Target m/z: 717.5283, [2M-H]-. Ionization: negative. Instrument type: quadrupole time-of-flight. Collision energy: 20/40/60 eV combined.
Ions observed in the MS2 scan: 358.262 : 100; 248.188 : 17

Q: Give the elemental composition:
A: C20H33N5O
Q: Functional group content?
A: amide; tertiary amine; piperidine; piperazine
Q: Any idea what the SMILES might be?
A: CC(C)c1nc(CN2C3CCCC2CN(C(=O)CCC2(C)CC2)C3)n[nH]1
